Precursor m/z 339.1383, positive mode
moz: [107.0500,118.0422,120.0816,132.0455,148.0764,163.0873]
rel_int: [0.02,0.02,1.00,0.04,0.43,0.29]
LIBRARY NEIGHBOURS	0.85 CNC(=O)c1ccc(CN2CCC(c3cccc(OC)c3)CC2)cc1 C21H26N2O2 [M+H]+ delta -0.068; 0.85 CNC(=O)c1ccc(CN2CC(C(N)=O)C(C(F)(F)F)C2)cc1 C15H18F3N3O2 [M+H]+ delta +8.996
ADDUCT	[M+H]+
FORMULA	C16H22N2O4S
FRAGMENTS	163.0873 C9H11N2O+; 148.0764 C9H10NO+; 132.0455 C8H6NO+; 120.0816 C8H10N+
GROUPS	amide, sulfone, benzene ring
SMILES	CNC(=O)c1ccc(CNC(=O)C(C)(C)S(=O)(=O)C2CC2)cc1
INSTRUMENT	Bruker timsTOF Pro 2
COLLISION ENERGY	40 eV
CCS	176.5
